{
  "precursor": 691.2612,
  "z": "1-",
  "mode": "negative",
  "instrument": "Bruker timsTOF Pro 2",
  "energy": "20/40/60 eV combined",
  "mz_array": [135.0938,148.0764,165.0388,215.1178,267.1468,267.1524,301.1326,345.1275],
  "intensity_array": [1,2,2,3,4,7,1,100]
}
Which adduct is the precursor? [2M-H]-. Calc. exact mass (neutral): 346.1351. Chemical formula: C18H22N2O3S. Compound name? 4-[2-({1-[2-(propan-2-yl)-1,3-thiazol-4-yl]ethyl}carbamoyl)ethyl]benzoic acid. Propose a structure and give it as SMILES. CC(C)c1nc(C(C)NC(=O)CCc2ccc(C(=O)O)cc2)cs1.
